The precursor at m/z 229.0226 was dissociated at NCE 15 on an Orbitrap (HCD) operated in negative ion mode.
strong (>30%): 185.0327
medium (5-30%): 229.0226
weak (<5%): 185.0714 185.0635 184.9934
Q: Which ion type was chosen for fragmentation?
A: [M-H]-
Q: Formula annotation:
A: C9H5F3N2O2
Q: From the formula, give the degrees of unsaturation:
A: 7
Q: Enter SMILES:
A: O=C(O)c1ccc2nc(C(F)(F)F)cn2c1
